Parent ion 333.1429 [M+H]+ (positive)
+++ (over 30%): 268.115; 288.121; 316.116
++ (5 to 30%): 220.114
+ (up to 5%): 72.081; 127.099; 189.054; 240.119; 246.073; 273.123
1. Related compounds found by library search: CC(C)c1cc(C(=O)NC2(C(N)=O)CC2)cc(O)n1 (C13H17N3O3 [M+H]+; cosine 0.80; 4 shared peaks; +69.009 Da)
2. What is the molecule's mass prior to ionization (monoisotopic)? 332.1348
3. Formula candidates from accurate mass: C15H19F3N2O3 (+2.5 ppm), C14H24ClF3O3 (-3.0 ppm), C12H24Cl2F2N4 (+3.1 ppm), C13H18F6N2O (+9.9 ppm); 63 CHNOPSFCl formulas within 10 ppm
4. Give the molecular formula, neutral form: C15H19F3N2O3
5. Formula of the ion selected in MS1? C15H20F3N2O3+
6. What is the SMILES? CC(Oc1ccccc1C(F)(F)F)C(=O)NCC(C)(C)C(N)=O
7. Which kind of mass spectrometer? Bruker timsTOF Pro 2
8. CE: 20 eV
9. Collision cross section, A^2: 169.9
